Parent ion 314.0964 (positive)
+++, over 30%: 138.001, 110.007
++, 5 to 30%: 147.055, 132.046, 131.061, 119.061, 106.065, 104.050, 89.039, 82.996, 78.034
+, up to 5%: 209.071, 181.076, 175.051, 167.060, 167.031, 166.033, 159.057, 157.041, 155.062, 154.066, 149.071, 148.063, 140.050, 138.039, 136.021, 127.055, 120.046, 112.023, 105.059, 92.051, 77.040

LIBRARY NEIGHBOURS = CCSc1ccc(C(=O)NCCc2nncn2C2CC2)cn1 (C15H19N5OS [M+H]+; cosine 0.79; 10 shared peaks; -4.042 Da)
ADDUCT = [M+H]+
CANDIDATE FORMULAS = C16H15N3O2S (+2.0 ppm), C21H12FNO (-3.7 ppm), C10H17F2N3O4S (-5.3 ppm), C11H15F4N3OS (+6.2 ppm); 52 CHNOPSFCl formulas within 10 ppm
FORMULA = C16H15N3O2S
PRECURSOR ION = C16H16N3O2S+
FRAGMENTS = 147.055 C8H7N2O+; 138.001 C6H4NOS+; 110.007 C5H4NS+
GROUPS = amide; lactam; thioether; benzene ring; pyridine
SMILES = CCSc1ccc(C(=O)Nc2ccc3c(c2)C(=O)NC3)cn1
INSTRUMENT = Bruker timsTOF Pro 2
COLLISION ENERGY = 60 eV
CCS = 177.8
